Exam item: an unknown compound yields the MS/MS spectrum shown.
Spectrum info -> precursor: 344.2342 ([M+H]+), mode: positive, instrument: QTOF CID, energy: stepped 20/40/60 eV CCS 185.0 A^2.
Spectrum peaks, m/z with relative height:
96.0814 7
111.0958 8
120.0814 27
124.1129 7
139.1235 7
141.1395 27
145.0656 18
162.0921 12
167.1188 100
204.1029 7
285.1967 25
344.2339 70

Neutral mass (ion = [M+H]+): 344.2342 - 1.0073 = 343.2269 Da.
The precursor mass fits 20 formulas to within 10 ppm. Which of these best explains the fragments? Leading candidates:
C17H30FN3O3 -0.6 ppm, 71%
C20H29N3O2 +2.8 ppm, 97%
C13H26FN9O +7.3 ppm, 87%
C20H29N3O2 accounts for the largest share of fragment intensity and is selected (+2.8 ppm, RDBE 8).
With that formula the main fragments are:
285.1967 C18H25N2O+, loss of C2H5NO
167.1188 C9H15N2O+, loss of C11H15NO
162.0921 C10H12NO+, loss of C10H18N2O
145.0656 C10H9O+, loss of C10H21N3O
141.1395 C8H17N2+, loss of C12H13NO2
124.1129 C8H14N+, loss of C12H16N2O2
120.0814 C8H10N+, loss of C12H20N2O2
Bond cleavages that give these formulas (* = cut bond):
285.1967 *C(CC(=O)N1CC2CCCN2CC1C)c1ccc(C)cc1
167.1188 *C(=O)N1CC2CCCN2CC1C
162.0921 *C(NC(C)=O)c1ccc(C)cc1
145.0656 *C(=O)CC(*)c1ccc(C)cc1
Match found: C20H29N3O2 / CC(=O)NC(CC(=O)N1CC2CCCN2CC1C)c1ccc(C)cc1
